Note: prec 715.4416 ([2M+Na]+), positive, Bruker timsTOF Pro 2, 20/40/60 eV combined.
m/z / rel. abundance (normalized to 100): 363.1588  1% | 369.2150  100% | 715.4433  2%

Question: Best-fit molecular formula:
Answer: C20H30N2O3
Question: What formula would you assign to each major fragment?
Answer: 369.2150 C20H30N2NaO3+
